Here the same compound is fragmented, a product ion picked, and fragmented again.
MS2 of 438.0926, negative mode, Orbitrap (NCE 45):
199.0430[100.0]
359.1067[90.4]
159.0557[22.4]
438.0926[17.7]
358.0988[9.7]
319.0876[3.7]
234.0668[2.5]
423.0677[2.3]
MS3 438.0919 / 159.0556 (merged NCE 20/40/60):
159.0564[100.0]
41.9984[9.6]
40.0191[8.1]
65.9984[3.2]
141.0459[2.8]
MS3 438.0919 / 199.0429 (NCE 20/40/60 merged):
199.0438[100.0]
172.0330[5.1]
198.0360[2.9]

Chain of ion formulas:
C22H17FN3O4S-, minus C13H10FNO3S gives C9H7N2O-
{"adduct": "[M-H]-", "formula": "C22H18FN3O4S", "smiles": "c1(F)cc(S(=O)(=O)Nc2ccc(-n3c(C)nc4ccccc4c3=O)cc2)ccc1OC"}
